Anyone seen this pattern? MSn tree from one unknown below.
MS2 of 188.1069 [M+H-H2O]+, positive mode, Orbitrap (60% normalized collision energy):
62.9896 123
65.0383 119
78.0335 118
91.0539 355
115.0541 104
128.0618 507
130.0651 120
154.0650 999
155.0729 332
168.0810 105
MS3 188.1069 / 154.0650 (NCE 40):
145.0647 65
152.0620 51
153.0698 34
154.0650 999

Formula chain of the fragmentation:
C12H14NO+, minus CH6O gives C11H8N+
Formula	C12H15NO2
Smiles	N1(c2ccc(C)cc2C(=O)O)CCCC1
